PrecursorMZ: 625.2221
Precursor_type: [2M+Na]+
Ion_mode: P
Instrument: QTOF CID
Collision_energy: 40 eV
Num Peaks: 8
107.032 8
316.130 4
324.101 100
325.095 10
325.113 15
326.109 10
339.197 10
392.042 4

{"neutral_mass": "301.1175", "precursor_ion": "C28H30N10NaO6+", "fragments": "107.032 C2H4N4Na+", "formula": "C14H15N5O3", "rdbe": "10", "groups": "amide; lactam; methoxy; benzene ring", "smiles": "COc1ccc(-n2cc(C(=O)NC3CCNC3=O)nn2)cc1", "name": "1-(4-methoxyphenyl)-N-[(3S)-2-oxopyrrolidin-3-yl]-1H-1,2,3-triazole-4-carboxamide"}
